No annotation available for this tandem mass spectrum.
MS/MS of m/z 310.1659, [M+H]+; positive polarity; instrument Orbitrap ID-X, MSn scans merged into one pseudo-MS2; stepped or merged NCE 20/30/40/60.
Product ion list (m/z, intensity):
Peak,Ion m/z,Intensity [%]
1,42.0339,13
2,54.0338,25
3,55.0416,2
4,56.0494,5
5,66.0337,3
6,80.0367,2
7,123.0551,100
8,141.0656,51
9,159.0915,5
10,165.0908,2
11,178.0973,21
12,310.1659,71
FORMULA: C17H19N5O
SMILES: n1(C2CN(C(=O)c3cc(C)n(C)n3)C2)c(C)nc2ccccc21
